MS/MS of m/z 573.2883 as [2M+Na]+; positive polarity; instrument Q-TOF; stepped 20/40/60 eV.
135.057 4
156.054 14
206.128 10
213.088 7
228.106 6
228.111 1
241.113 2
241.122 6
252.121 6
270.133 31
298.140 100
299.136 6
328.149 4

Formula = C12H17N7O
Smiles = CCCC(NC(=O)c1cn2c(n1)CCC2)c1nnn[nH]1
